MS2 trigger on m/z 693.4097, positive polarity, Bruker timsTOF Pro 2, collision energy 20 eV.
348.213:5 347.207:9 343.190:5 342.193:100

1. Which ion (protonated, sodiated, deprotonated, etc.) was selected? [2M+H]+
2. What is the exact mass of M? 346.2005
3. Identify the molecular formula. C18H26N4O3
